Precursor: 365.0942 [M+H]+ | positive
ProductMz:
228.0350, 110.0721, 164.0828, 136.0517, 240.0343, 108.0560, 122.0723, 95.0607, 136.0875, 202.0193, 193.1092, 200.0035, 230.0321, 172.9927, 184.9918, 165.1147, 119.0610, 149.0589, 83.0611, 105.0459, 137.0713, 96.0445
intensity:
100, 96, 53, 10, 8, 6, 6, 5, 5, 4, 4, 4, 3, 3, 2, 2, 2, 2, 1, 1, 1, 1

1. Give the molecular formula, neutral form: C17H18Cl2N4O
2. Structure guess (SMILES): Cn1cc(N2CCC(N3CCc4c(Cl)cc(Cl)cc4C3)C2=O)cn1
3. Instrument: Bruker timsTOF Pro 2
4. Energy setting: 40 eV
5. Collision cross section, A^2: 188.3
